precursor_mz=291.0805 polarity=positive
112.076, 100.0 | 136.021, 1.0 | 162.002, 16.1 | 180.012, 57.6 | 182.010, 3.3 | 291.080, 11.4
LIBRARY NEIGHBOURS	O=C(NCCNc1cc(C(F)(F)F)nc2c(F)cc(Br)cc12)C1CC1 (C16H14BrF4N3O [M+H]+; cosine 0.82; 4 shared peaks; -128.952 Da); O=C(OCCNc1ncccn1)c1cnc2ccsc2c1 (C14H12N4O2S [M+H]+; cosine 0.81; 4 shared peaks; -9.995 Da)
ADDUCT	[M+H]+
CANDIDATE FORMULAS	C10H17ClF2O5 (-0.1 ppm), C14H14N2O3S (+2.4 ppm), C10H18F3O2PS (+5.2 ppm), C6H10F4N6O3 (-6.3 ppm), C14H14F4S (-6.9 ppm); 52 CHNOPSFCl formulas within 10 ppm
FORMULA	C14H14N2O3S
PRECURSOR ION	C14H15N2O3S+
FRAGMENTS	180.012 C8H6NO2S+, 162.002 C8H4NOS+, 112.076 C6H10NO+
SMILES	O=C(OCCN1CCCC1=O)c1cnc2ccsc2c1
INSTRUMENT	Bruker timsTOF Pro 2
COLLISION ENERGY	20 eV
CCS	164.3
